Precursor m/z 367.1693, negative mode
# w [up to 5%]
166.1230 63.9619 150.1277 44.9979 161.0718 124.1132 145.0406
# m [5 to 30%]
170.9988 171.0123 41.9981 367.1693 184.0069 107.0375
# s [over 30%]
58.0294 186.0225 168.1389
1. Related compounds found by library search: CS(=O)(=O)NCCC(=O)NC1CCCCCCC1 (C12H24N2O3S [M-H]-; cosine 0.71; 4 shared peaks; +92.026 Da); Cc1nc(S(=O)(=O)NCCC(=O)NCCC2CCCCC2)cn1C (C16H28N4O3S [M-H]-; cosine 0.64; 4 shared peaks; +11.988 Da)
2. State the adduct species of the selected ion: [M-H]-
3. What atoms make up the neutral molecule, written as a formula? C18H28N2O4S
4. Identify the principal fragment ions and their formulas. 186.0225 C7H8NO3S-; 184.0069 C7H6NO3S-; 171.0123 C7H7O3S-; 170.9988 C6H5NO3S-; 168.1389 C10H18NO-; 107.0375 C6H5NO-; 58.0294 C2H4NO-; 41.9981 CNO-
5. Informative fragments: 41.9981 = cyanate
6. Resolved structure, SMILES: COc1ccc(S(=O)(=O)NCCC(=O)NC2CCCCCCC2)cc1
7. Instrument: Orbitrap ID-X
8. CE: NCE 45
